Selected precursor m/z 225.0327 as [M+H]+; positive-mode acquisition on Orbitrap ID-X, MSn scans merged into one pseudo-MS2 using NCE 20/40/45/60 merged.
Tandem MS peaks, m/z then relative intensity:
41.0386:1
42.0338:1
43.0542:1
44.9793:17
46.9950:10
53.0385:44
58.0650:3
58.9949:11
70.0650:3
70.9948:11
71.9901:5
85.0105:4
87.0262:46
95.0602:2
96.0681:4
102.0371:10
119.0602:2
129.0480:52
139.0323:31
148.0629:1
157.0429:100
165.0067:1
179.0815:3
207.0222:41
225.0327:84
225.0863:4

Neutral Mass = 224.0256
Precursor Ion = C9H9N2O3S+
Fragments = 207.0222 C9H7N2O2S+, 139.0323 C6H7N2S+
Neutral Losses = H2O (water) to 207.0222
Formula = C9H8N2O3S
Rdbe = 7
Groups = carboxylic acid; thiazole; pyrimidine
Smiles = Cc1sc2ncc(C(=O)O)c(=O)n2c1C
